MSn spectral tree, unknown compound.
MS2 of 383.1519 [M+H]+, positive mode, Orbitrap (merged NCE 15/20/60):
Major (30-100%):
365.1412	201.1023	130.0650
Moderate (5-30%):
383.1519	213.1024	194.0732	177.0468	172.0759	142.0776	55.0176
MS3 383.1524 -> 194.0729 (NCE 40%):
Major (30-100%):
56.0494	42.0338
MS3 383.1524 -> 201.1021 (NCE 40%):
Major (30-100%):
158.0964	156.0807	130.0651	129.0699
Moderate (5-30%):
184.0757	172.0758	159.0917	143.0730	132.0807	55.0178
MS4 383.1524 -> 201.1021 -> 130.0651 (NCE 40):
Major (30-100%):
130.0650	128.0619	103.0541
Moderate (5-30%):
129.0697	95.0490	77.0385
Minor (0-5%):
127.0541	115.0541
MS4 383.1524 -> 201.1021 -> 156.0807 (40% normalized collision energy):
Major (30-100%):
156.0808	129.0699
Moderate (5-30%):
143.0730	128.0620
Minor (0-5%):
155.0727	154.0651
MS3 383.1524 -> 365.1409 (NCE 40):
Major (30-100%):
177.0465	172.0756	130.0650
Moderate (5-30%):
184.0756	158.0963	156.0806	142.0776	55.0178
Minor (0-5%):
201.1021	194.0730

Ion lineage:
C22H24ClN2O2+ -(C11H11NO2)-> C11H13ClN+
C22H24ClN2O2+ -(C10H11ClO)-> C12H13N2O+ -(C3H5NO)-> C9H8N+
C22H24ClN2O2+ -(C10H11ClO)-> C12H13N2O+ -(CH3NO)-> C11H10N+
C22H24ClN2O2+ -(H2O)-> C22H22ClN2O+
Question: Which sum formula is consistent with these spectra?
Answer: C22H23ClN2O2
Question: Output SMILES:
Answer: O=C(CCc1c[nH]c2ccccc12)N1CCC(O)(c2ccc(Cl)cc2)CC1
